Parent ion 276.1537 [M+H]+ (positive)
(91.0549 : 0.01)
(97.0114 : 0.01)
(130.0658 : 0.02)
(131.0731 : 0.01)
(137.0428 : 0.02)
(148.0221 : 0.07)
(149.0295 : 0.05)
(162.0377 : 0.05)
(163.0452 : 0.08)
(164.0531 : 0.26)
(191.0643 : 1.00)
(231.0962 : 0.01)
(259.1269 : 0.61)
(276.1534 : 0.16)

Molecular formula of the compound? C15H21N3S. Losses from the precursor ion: H3N (ammonia) to 259.1269. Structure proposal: Cc1cc(C)c2nc(N3CCC(C)(N)CC3)sc2c1. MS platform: Bruker timsTOF Pro 2. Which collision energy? 20/40/60 eV combined. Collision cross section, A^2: 166.6.
